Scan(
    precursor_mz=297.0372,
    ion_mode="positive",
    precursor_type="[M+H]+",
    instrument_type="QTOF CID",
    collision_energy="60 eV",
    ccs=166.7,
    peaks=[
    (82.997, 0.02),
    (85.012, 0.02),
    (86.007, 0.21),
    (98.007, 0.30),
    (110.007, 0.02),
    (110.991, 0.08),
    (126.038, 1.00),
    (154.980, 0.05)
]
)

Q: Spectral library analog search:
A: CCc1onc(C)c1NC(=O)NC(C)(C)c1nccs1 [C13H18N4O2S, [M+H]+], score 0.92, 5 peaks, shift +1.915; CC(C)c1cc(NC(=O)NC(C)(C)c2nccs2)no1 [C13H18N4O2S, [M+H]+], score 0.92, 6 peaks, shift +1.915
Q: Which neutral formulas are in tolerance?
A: C11H17ClO3S2 (-2.8 ppm), C12H12N2O3S2 (+3.3 ppm), C9H8ClF3N4O2 (+3.8 ppm), C11H9ClN4O4 (-4.4 ppm); 75 CHNOPSFCl formulas within 10 ppm
Q: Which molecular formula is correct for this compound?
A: C12H12N2O3S2
Q: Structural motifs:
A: carboxylic acid, amide, thiophene, thiazole
Q: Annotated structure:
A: CC(C)(NC(=O)c1ccc(C(=O)O)s1)c1nccs1
